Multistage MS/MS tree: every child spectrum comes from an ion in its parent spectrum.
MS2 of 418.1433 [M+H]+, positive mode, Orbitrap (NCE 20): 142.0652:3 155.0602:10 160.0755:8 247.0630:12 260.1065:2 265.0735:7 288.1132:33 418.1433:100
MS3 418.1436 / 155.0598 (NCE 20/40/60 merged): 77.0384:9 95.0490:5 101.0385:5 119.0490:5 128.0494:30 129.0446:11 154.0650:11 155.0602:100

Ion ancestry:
C23H21ClN5O+, minus C13H14ClN3O gives C10H7N2+
Top-ranked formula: C23H20ClN5O. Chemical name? 3-[(4-chloro-3,5-dimethyl-1H-pyrazol-1-yl)methyl]-N'-(8-quinolinylmethylene)benzohydrazide. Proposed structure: Cc1nn(Cc2cccc(C(=O)NN=Cc3cccc4cccnc34)c2)c(C)c1Cl.
